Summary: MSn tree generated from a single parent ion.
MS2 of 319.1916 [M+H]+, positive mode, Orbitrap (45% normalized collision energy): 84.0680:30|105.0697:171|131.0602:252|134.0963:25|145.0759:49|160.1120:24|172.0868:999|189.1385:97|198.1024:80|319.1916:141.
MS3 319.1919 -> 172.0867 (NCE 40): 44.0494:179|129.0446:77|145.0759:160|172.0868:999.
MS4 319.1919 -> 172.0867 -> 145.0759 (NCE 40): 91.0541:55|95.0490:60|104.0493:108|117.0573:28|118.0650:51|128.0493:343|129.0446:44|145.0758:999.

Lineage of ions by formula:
C20H23N4+ -(C10H13N)-> C10H10N3+ -(CHN)-> C9H9N2+
- Assigned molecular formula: C20H22N4
- Structure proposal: c1ccc(CCN2CCN(c3ncnc4ccccc34)CC2)cc1
